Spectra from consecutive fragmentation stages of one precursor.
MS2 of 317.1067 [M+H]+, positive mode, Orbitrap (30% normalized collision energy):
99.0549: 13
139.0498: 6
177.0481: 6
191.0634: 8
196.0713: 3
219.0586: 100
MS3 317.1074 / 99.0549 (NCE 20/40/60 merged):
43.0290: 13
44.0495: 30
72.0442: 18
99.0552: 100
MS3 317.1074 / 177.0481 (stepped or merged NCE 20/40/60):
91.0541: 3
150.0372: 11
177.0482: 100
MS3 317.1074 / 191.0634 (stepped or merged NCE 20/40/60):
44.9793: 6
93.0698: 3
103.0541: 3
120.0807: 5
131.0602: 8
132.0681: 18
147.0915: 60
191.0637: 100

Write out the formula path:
C15H17N4O2S+, minus C11H10N2OS gives C4H7N2O+
C15H17N4O2S+, minus C6H8N2O2 gives C9H9N2S+
C15H17N4O2S+, minus C5H6N2O2 gives C10H11N2S+
1. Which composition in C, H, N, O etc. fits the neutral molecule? C15H16N4O2S
2. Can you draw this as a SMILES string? Cc1cc(NC(=O)CSc2nc3cc(C)c(C)cc3[nH]2)no1
